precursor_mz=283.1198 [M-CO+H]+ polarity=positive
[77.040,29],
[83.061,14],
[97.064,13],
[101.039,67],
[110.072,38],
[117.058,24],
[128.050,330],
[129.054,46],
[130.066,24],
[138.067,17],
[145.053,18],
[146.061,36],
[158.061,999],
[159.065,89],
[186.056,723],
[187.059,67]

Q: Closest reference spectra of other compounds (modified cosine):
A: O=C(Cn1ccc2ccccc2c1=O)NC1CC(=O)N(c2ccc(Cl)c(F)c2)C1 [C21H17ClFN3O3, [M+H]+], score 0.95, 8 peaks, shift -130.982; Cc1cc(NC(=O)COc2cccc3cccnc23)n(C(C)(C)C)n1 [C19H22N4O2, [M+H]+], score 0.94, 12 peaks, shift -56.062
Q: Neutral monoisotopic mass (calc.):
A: 310.1084
Q: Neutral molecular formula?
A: C15H19ClN2O3
Q: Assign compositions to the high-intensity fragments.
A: 186.056 C11H8NO2+; 158.061 C10H8NO+; 128.050 C9H6N+
Q: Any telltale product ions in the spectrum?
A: 77.040 = phenyl
Q: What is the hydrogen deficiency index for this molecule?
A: 7
Q: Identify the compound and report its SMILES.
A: C(N)(=O)C1CC(OC)CN1C(=O)c1cc(C)c(Cl)cc1C
Q: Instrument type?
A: Bruker timsTOF Pro 2
Q: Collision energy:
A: stepped 20/40/60 eV
Q: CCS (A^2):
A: 163.5
